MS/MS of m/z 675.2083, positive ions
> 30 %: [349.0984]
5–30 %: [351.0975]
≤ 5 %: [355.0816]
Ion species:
[2M+Na]+
Proposed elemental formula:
C18H18N2O2S
Fragment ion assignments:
349.0984 C18H18N2NaO2S+
MS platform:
Bruker timsTOF Pro 2
Collision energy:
20 eV
CCS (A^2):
243.7
